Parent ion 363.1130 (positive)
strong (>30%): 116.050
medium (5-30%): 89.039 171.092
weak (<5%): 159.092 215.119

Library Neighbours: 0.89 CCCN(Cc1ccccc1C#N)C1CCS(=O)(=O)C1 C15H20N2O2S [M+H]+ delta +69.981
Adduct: [M+H]+
Neutral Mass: 362.1049
Candidate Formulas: C11H21F2N2O7P (+0.8 ppm), C16H18N4O4S (+2.3 ppm), C16H18F4N2OS (-5.2 ppm), C10H21Cl2FN6O3 (+5.8 ppm), C13H14N8O5 (-8.3 ppm); 115 CHNOPSFCl formulas within 10 ppm
Formula: C16H18N4O4S
Precursor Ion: C16H19N4O4S+
Smiles: Cc1noc(C2CCC(CNS(=O)(=O)Cc3cccc(C#N)c3)O2)n1
Instrument: Bruker timsTOF Pro 2
Collision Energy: 40 eV
Ccs: 180.1
